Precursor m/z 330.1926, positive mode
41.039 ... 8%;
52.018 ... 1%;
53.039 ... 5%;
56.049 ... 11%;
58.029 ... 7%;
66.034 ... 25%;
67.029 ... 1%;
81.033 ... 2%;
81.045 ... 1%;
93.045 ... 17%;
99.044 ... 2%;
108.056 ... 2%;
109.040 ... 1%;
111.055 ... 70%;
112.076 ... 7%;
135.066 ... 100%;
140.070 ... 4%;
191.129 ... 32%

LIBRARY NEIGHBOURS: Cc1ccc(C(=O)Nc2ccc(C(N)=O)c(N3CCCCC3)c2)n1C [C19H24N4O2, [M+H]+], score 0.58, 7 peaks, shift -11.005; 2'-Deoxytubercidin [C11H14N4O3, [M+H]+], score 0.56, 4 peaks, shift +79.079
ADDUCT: [M+H]+
NEUTRAL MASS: 329.1852
FORMULA: C17H23N5O2
FRAGMENTS: 191.129 C10H15N4+, 135.066 C6H7N4+, 112.076 C6H10NO+, 93.045 C5H5N2+, 66.034 C4H4N+, 58.029 C2H4NO+, 56.049 C3H6N+, 41.039 C3H5+
SMILES: CNC(=O)C1(c2nc(-c3ccc(NC(C)(C)C)cn3)no2)CCC1
INSTRUMENT: Orbitrap ID-X, MSn scans merged into one pseudo-MS2
COLLISION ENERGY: NCE 20/30/40/60 merged
